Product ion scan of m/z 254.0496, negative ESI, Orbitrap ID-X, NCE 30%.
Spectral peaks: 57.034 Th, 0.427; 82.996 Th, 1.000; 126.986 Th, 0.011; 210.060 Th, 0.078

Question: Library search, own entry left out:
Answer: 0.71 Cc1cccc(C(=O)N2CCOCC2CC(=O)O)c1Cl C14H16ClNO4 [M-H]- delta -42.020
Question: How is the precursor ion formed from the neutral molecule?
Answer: [M-H]-
Question: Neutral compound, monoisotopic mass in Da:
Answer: 255.0565
Question: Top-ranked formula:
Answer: C11H13NO4S
Question: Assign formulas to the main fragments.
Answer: 210.060 C10H12NO2S-; 82.996 C4H3S-; 57.034 C3H5O-
Question: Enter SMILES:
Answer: O=C(O)CC1COCCN1C(=O)c1cccs1
